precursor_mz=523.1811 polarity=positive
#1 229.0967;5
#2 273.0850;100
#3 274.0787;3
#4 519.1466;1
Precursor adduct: [2M+Na]+
Identify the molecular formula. C12H14N2O4
Instrument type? Bruker timsTOF Pro 2
Energy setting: 20/40/60 eV combined
Collision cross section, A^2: 205.4
